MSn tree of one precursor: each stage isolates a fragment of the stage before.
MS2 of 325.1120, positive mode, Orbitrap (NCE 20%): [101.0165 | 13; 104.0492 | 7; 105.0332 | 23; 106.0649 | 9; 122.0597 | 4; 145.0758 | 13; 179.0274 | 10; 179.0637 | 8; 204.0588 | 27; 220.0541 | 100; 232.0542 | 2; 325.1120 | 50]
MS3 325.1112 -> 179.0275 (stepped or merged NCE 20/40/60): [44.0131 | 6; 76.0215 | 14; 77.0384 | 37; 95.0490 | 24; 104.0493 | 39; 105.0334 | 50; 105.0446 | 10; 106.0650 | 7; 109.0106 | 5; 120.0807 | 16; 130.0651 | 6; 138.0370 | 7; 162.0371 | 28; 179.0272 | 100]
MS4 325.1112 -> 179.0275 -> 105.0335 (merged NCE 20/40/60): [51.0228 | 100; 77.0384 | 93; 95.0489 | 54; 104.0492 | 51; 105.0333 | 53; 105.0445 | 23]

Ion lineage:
C17H17N4OS+ -(C9H10N2)-> C8H7N2OS+ -(CH2N2S)-> C7H5O+
{"adduct": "[M+H]+", "formula": "C17H16N4OS", "smiles": "C1CC(NC(=S)NC(=O)c2ccccc2)=NN1c1ccccc1"}
